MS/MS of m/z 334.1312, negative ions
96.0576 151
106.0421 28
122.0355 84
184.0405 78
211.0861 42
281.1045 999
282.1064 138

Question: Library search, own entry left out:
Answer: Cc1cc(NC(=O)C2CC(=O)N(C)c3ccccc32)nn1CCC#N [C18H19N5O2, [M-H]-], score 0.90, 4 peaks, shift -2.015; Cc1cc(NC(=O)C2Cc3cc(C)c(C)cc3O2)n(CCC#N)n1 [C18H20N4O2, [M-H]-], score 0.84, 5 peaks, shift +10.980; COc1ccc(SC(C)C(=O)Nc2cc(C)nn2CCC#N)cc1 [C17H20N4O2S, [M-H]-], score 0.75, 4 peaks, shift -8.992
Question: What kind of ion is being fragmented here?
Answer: [M-H]-
Question: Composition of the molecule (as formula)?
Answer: C18H17N5O2
Question: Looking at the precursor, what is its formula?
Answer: C18H16N5O2-
Question: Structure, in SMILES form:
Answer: c1ccccc1-c1nc(CC(=O)Nc2cc(C)nn2CCC#N)co1
Question: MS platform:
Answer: Bruker timsTOF Pro 2
Question: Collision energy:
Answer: 20/40/60 eV combined
Question: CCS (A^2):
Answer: 189.7
